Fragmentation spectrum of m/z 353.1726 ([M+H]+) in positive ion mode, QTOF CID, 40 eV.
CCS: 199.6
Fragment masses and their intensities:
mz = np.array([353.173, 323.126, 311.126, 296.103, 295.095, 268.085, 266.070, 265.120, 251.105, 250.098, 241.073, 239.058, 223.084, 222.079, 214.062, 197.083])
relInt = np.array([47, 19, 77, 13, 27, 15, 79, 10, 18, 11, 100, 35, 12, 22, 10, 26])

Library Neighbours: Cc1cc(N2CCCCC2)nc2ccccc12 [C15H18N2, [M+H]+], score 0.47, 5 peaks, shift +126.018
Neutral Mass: 352.1648
Formula: C18H20N6O2
Fragments: 323.126 C16H15N6O2+; 311.126 C15H15N6O2+; 296.103 C14H12N6O2+; 295.095 C14H11N6O2+; 265.120 C14H13N6+; 251.105 C13H11N6+; 222.079 C12H8N5+; 214.062 C11H8N3O2+
Neutral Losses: C3H6 (propene) to 311.126
Smiles: CC(C)n1ncc2c(C(=O)O)cc(C=Cc3cnc(N(C)C)nc3)nc21
